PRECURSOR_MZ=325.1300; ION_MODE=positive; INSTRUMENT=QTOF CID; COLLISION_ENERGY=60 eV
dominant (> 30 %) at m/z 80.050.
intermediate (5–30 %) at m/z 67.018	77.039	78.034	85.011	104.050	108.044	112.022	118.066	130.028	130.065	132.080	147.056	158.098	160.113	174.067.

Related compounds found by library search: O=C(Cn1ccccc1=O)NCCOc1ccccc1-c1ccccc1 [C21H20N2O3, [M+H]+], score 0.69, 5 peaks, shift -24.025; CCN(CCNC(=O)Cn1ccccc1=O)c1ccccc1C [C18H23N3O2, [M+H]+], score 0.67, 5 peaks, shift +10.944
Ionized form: [M+H]+
Which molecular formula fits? C17H16N4O3
For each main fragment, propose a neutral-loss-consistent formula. 174.067 C9H8N3O+, 147.056 C8H7N2O+, 130.028 C8H4NO+, 108.044 C6H6NO+, 80.050 C5H6N+, 78.034 C5H4N+, 77.039 C6H5+
State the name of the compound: N,1-dimethyl-2-oxo-N-[(4-oxo-3,4-dihydroquinazolin-2-yl)methyl]-1,2-dihydropyridine-4-carboxamide
Structural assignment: CN(Cc1nc2ccccc2c(=O)[nH]1)C(=O)c1ccn(C)c(=O)c1
